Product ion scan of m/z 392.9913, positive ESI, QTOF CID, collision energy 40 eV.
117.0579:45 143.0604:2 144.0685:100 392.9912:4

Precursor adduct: [M+H]+
What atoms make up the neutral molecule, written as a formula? C16H13BrN2O3S
Structure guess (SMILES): COc1cc(S(=O)(=O)Nc2cnc3ccccc3c2)ccc1Br
